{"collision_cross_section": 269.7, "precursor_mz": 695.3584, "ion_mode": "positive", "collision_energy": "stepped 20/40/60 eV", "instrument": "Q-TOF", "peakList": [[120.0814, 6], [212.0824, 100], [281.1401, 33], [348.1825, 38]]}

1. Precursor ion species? [2M+H]+
2. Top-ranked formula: C20H21N5O
3. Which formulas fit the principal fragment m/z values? 348.1825 C20H22N5O+; 281.1401 C16H17N4O+; 212.0824 C12H10N3O+
4. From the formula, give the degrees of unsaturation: 13
5. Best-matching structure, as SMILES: c1(C(=O)N2CCCC2c2ccc[nH]2)ccc(-c2nc(C3CC3)n[nH]2)cc1
